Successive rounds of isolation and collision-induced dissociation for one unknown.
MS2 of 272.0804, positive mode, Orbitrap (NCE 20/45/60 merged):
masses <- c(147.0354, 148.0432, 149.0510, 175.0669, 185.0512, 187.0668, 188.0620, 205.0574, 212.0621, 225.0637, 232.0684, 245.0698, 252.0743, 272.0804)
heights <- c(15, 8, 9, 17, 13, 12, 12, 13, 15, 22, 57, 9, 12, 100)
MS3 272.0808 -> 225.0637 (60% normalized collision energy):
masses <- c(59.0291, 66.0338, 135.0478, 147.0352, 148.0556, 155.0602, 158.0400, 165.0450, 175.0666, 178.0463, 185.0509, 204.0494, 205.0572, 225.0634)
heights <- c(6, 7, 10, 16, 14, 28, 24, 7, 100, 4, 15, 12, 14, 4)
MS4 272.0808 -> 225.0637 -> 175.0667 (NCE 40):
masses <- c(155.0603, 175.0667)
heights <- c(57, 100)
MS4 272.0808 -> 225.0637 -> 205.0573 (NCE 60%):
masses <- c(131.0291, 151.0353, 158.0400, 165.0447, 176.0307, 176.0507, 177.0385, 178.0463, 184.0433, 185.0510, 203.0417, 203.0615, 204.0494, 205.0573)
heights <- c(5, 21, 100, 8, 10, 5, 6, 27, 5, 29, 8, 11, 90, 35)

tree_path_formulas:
C12H10F4N3+ -(CH2FN)-> C11H8F3N2+ -(CF2)-> C10H8FN2+
C12H10F4N3+ -(CH2FN)-> C11H8F3N2+ -(FH)-> C11H7F2N2+
Question: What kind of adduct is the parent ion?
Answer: [M+H]+
Question: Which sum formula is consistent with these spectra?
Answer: C12H9F4N3
Question: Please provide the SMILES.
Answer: Fc1ccc2ncnc(NC3CC3C(F)(F)F)c2c1
